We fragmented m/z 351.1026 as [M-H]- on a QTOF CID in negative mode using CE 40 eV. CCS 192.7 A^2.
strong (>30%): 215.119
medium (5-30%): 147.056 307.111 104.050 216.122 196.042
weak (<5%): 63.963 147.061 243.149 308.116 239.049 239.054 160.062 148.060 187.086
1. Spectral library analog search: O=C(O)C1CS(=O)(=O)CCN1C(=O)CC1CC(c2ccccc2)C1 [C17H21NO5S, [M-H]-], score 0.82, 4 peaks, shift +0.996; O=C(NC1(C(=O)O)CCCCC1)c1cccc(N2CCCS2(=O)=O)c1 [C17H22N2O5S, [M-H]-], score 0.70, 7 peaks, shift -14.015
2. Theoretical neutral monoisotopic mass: 352.1093
3. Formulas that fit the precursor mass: C16H20N2O5S (+1.7 ppm), C18H22Cl2N2O (-3.0 ppm), C13H19ClF2N4O3 (-4.3 ppm); 105 CHNOPSFCl formulas within 10 ppm
4. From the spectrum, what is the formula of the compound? C16H20N2O5S
5. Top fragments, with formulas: 307.111 C15H19N2O3S-; 215.119 C13H15N2O-; 147.056 C8H7N2O-; 104.050 C7H6N-; 63.963 O2S-
6. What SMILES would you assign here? CC1(C(=O)O)CCN(C(=O)c2ccc(N3CCCS3(=O)=O)cc2)C1
